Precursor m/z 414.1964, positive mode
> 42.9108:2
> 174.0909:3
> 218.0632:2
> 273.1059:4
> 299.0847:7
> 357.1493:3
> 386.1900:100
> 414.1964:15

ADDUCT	[M+H]+
FORMULA	C21H27N5O2S
SMILES	CCOc1ccc(-n2nnc(-c3nc(C)c(C(=O)NCCC(C)C)s3)c2C)cc1
INSTRUMENT	Orbitrap ID-X
COLLISION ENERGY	NCE 20%
